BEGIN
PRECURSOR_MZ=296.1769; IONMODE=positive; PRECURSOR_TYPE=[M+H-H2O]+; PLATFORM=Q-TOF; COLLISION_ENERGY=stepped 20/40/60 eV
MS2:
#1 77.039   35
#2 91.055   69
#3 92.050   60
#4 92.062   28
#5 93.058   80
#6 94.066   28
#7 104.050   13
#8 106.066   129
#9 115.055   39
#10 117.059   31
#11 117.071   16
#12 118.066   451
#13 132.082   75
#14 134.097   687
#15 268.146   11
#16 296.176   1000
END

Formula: C18H23N3O2. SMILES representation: N(CC(C)NC(=O)Cc1cccc(OCC)n1)c1ccccc1.
